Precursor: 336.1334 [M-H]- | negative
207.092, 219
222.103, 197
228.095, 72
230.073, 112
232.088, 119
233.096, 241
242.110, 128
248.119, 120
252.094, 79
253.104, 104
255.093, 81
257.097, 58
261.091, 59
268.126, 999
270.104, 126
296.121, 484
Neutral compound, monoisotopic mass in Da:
337.1402
What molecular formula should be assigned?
C17H18F3N3O
Give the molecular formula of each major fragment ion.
296.121 C17H15FN3O-; 270.104 C15H13FN3O-; 268.126 C16H15FN3-; 242.110 C14H13FN3-; 222.103 C14H12N3-
Report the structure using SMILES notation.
Cc1cc(C)n(-c2ccc(NC(=O)C3(C)CC(F)(F)C3)cc2F)n1
Instrument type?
Bruker timsTOF Pro 2
Collision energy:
40 eV
Collision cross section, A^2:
184.0
